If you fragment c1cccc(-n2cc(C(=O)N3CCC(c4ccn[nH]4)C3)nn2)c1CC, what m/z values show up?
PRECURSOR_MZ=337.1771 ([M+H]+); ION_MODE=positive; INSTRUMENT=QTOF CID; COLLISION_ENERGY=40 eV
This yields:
109.077=11
118.066=7
119.061=7
121.077=27
129.058=7
130.066=6
136.088=13
138.103=15
144.082=14
146.061=11
157.053=11
159.070=47
160.088=6
172.077=100
174.092=43
188.082=7
CCS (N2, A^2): 183.9
